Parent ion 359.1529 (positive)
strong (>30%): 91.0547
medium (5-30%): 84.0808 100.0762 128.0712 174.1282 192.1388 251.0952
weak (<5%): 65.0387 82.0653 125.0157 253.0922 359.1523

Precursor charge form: [M+H]+. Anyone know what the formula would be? C20H23ClN2O2. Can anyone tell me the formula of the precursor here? C20H24ClN2O2+. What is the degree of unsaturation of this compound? 10. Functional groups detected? urea; benzene ring; piperidine; aryl chloride. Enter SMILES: O=C(NCc1cccc(Cl)c1)N1CCC(OCc2ccccc2)CC1. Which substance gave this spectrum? 4-(benzyloxy)-N-[(3-chlorophenyl)methyl]piperidine-1-carboxamide. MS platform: Bruker timsTOF Pro 2. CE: stepped 20/40/60 eV. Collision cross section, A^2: 188.3.
